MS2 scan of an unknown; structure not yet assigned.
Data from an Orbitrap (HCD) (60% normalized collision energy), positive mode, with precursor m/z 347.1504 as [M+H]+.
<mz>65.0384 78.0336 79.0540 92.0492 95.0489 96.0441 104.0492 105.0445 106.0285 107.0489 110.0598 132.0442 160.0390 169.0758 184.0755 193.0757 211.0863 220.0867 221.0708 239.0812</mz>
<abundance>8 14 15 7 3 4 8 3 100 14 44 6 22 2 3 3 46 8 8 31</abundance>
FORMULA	C20H18N4O2
SMILES	Cc1ccnc(NC(=O)c2cccc(NC(=O)c3cccnc3)c2C)c1
